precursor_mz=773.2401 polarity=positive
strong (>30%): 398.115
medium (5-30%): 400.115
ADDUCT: [2M+Na]+
FORMULA: C18H21N3O4S
PRECURSOR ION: C36H42N6NaO8S2+
FRAGMENTS: 398.115 C18H21N3NaO4S+
INSTRUMENT: Bruker timsTOF Pro 2
COLLISION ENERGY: 20 eV
CCS: 262.5
